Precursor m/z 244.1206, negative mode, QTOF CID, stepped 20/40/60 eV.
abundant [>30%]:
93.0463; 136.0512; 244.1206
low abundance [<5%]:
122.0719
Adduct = [M-H]-
Candidate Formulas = C12H15N5O (+0.9 ppm), C9H16FN5O2 (-3.8 ppm), C11H20ClN3O (-6.6 ppm); 8 CHNOPSFCl formulas within 10 ppm
Formula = C12H15N5O
Fragments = 136.0512 C6H6N3O-, 93.0463 C5H5N2-
Smiles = Cc1ncncc1C(=O)NCc1cnn(C)c1C
